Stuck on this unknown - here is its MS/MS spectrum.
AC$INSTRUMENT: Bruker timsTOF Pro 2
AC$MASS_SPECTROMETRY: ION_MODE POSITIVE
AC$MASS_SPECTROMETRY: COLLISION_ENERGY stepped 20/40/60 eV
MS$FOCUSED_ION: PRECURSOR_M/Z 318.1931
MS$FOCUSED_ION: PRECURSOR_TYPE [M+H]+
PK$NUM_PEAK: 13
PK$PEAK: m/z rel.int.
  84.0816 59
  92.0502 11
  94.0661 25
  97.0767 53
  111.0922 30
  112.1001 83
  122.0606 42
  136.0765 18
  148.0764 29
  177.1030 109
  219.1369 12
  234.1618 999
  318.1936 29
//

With [M+H]+ as the ion type, we get M = 318.1931 - 1.0073 = 317.1858.
formula_candidates=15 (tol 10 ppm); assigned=C16H23N5O2; error=+2.0 ppm; rdbe=8
Taking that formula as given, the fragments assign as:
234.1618 C13H20N3O+, loss of C3H4N2O
177.1030 C10H13N2O+, loss of C6H11N3O
122.0606 C7H8NO+, loss of C9H16N4O
112.1001 C6H12N2+, loss of C10H12N3O2
97.0767 C5H9N2+, loss of C11H15N3O2
84.0816 C5H10N+, loss of C11H14N4O2
For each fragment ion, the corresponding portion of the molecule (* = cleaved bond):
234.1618 *C(C)N1CCN(Cc2ccnc(OC)c2)CC1
122.0606 *Cc1ccnc(OC)c1
112.1001 *C(C)N1CCN(*)CC1
97.0767 *CN1CCN(*)CC1
The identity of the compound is COc1cc(CN2CCN(C(C)c3nc(C)no3)CC2)ccn1, formula C16H23N5O2.
